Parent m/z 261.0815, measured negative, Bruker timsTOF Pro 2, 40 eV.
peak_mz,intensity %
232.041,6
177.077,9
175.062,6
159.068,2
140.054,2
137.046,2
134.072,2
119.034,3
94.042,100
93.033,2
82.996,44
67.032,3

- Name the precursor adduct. [M-H]-
- MolecularFormula: C12H14N4OS
- Rings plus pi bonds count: 8
- Substructure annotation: amide, aniline nitrogen, thiophene, pyrimidine
- Structure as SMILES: c1ccsc1C(CC)NC(=O)c1cncnc1N
- What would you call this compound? 4-amino-N-[1-(thiophen-2-yl)propyl]pyrimidine-5-carboxamide
